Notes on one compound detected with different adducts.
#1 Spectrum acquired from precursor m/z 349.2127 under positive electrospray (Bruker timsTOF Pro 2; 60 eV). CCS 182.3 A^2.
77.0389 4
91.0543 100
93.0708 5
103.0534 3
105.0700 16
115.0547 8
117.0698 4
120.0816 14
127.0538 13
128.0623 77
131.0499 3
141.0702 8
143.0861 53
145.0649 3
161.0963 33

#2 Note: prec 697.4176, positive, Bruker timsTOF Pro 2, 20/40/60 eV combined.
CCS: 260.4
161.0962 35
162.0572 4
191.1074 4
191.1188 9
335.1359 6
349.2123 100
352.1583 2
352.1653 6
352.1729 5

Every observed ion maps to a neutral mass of 348.2054 from 349.2127 as [M+H]+; 348.2052 from 697.4176 as [2M+H]+.
Give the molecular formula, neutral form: C19H28N2O4. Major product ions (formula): from the [M+H]+ precursor, 161.0963 C11H13O+; 143.0861 C11H11+; 128.0623 C10H8+; 127.0538 C10H7+; 120.0816 C8H10N+. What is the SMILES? C1CN(C(=O)c2ccccc2C(C)(C)C)CC(CN(C)CC(=O)O)O1. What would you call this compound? 2-({[4-(2-tert-butylbenzoyl)morpholin-2-yl]methyl}(methyl)amino)acetic acid.
